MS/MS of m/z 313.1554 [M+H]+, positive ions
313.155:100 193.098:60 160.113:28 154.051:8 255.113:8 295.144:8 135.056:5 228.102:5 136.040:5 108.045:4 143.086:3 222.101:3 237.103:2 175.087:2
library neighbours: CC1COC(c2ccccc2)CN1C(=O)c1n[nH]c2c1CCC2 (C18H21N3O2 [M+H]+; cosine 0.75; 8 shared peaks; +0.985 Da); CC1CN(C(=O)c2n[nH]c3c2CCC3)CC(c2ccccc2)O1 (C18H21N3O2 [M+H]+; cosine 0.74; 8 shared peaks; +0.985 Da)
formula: C18H20N2O3
fragments: 255.113 C15H15N2O2+, 193.098 C10H13N2O2+, 160.113 C11H14N+
smiles: COc1ccnc(C(=O)N2CC(c3ccccc3)OCC2C)c1
instrument: Bruker timsTOF Pro 2
collision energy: 20 eV
ccs: 167.7
